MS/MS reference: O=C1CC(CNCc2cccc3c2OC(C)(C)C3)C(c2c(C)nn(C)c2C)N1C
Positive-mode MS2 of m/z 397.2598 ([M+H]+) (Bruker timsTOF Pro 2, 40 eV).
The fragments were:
strong (>30%): 161.0968 [C11H13O+]
medium (5-30%): 208.1450 [C11H18N3O+] 119.0496 [C8H7O+]
weak (<5%): 91.0546 [C7H7+]
CCS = 197.1
